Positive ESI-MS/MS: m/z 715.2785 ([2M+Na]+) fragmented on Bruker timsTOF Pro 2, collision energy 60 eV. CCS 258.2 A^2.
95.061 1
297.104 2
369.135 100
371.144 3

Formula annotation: C17H19FN4O3. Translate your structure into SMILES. O=C(OCC)N1CCN(C(=O)c2cc(-c3ccc(F)cc3)[nH]n2)CC1.
